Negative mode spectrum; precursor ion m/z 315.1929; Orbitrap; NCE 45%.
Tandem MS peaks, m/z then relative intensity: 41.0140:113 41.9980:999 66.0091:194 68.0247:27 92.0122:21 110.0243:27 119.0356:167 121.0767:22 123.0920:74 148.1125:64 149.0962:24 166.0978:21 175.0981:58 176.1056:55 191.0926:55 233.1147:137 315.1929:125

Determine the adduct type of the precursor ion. [M-H]-. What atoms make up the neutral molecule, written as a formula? C16H24N6O. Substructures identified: aniline nitrogen. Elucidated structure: C1CCCN(c2nc3nonc3nc2N2CCCCCC2)CC1.
